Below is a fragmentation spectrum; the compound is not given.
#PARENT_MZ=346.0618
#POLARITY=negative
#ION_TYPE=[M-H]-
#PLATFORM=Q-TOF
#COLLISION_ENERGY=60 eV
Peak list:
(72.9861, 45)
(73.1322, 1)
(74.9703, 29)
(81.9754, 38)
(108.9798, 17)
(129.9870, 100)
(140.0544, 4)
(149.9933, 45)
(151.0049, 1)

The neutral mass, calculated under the [M-H]- assumption, is 346.0618 + 1.0073 = 347.0691 Da.
Candidate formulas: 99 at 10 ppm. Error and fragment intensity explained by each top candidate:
C13H21Cl2F2NOS +0.5 ppm, 100%
C12H15F2N5OS2 +1.3 ppm, 100%
C9H16F3N5O2S2 -1.9 ppm, 100%
C11H14FN5O5S -2.6 ppm, 100%
C7H10F5N9S -2.7 ppm, 100%
Product-ion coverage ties C12H15F2N5OS2 with C7H10F5N9S; formula assigned as C12H15F2N5OS2 (+1.3 ppm, RDBE 7).
Main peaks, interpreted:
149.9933 C3H2F2N3S-, loss of C9H12N2OS
140.0544 C7H10NS-, loss of C5H4F2N4OS
129.9870 C3HFN3S-, loss of C9H13FN2OS
81.9754 C3NS-, loss of C9H14F2N4OS
Output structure CC(C)(C)c1csc(CNC(=O)Nc2nnc(C(F)F)s2)n1, formula C12H15F2N5OS2.
